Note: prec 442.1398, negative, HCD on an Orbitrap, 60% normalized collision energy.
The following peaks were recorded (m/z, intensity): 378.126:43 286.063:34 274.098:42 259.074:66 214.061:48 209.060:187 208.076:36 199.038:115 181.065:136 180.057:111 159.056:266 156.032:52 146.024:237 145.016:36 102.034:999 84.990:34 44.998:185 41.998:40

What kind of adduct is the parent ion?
[M+HCOO]-
Formulas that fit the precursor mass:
C13H27ClF3N3O3S (+0.6 ppm), C19H19F4N3O2 (+0.6 ppm), C16H20F5N3O3 (-2.2 ppm), C24H19N3O3 (-2.6 ppm), C17H25ClN5O2P (-4.6 ppm); 63 CHNOPSFCl formulas within 5 ppm
Molecular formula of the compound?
C24H19N3O3
Assign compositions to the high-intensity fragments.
274.098 C17H12N3O-; 214.061 C11H8N3O2-; 209.060 C14H9O2-; 181.065 C13H9O-; 159.056 C9H7N2O-; 156.032 C9H4N2O-; 146.024 C8H4NO2-; 102.034 C7H4N-
Which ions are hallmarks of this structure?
41.998 = cyanate
Can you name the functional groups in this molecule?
amide, ketone, benzene ring
Structure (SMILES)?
Cn1nc(CNC(=O)c2ccccc2C(=O)c2ccccc2)c2ccccc2c1=O
